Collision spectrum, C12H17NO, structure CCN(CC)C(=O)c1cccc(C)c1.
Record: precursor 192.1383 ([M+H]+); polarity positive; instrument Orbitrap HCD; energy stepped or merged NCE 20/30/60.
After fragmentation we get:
44.013 7
65.038 5
72.044 6
91.054 53
100.076 6
109.065 30
114.091 2
119.049 100
192.139 53
